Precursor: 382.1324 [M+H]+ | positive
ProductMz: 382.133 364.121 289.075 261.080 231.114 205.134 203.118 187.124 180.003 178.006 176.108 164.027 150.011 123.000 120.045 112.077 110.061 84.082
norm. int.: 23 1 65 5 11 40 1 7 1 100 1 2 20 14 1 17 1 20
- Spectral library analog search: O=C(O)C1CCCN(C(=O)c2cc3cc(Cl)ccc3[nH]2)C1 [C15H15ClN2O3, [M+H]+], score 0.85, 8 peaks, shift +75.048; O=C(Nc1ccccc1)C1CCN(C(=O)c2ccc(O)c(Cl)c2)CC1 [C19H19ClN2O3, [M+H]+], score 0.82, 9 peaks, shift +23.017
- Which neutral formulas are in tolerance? C11H23N7O4S2 (-0.4 ppm), C15H25Cl2F4NO (+0.5 ppm), C12H22ClFN7O2P (+1.6 ppm), C21H20ClN3O2 (+1.9 ppm), C13H25Cl2N7S (-4.7 ppm); 115 CHNOPSFCl formulas within 10 ppm
- Elemental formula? C21H20ClN3O2
- MS2 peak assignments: 289.075 C15H14ClN2O2+; 205.134 C12H17N2O+; 178.006 C9H5ClNO+; 150.011 C8H5ClN+; 84.082 C5H10N+
- What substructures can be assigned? amide; benzene ring; indole; piperidine; aryl chloride
- Connectivity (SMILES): O=C(Nc1ccccc1)C1CCCN(C(=O)c2cc3cc(Cl)ccc3[nH]2)C1
- Identified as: 1-(5-chloro-1H-indole-2-carbonyl)-N-phenylpiperidine-3-carboxamide
- Which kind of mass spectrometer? Bruker timsTOF Pro 2
- Which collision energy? stepped 20/40/60 eV
- CCS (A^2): 198.1
